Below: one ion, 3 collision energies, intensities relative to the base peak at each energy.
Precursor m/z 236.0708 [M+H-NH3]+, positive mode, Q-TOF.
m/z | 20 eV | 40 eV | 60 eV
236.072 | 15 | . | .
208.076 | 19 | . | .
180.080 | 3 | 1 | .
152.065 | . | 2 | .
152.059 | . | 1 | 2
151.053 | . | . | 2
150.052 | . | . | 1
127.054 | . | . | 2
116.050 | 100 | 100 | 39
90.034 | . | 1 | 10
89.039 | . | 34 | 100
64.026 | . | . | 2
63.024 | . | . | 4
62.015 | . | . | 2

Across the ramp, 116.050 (C8H6N+) is the base peak at the low end and 89.039 (C7H5+) at the high end.
Main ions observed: 208.076 C14H10NO+, 116.050 C8H6N+, 90.034 C6H4N+, 89.039 C7H5+. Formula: C15H12N2O2. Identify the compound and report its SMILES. N#Cc1ccccc1COc1ccc(C(N)=O)cc1.
